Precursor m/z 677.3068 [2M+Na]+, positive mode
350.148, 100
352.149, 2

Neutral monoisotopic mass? 327.1583
Empirical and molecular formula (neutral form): C18H21N3O3
Which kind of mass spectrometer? Bruker timsTOF Pro 2
Collision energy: 20 eV
Collision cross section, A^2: 255.7
